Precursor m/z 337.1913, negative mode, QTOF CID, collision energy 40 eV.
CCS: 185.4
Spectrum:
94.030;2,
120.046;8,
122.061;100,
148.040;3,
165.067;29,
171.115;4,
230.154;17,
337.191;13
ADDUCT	[M-H]-
CANDIDATE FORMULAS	C21H26N2O2 (-2.5 ppm), C13H27FN4O5 (+6.0 ppm), C20H31ClO2 (-7.9 ppm); 27 CHNOPSFCl formulas within 10 ppm
FORMULA	C21H26N2O2
SMILES	CC1(C)CCc2ccccc2C(NC(=O)CCc2ccc(=O)[nH]c2)C1
